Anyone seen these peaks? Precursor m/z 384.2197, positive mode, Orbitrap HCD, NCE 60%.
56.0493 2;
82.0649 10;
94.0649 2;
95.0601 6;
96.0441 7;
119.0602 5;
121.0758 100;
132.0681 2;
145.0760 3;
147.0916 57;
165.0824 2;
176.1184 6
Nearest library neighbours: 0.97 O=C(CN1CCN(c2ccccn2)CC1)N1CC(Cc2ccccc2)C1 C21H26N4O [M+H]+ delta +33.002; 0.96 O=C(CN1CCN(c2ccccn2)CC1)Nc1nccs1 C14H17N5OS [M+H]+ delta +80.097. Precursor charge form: [M+H]+. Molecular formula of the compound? C21H26FN5O. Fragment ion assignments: 147.0916 C9H11N2+; 121.0758 C7H9N2+; 96.0441 C5H6NO+; 95.0601 C5H7N2+; 82.0649 C5H8N+. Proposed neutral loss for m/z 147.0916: C12H16FN3O. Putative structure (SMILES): CN1CCCN(C(=O)CN2CCN(c3ccccn3)CC2)c2ccc(F)cc21.
